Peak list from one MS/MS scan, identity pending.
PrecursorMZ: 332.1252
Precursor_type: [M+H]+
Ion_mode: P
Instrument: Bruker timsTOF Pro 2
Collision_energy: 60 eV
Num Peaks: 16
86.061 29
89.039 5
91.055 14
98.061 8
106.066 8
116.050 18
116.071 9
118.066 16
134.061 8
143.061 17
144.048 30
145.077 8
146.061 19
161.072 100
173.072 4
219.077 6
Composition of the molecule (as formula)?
C16H17N3O5
Sum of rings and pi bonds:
10
Inferred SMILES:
Cc1cccc2c(=O)n(CC(=O)N3CCOCC3C(=O)O)cnc12
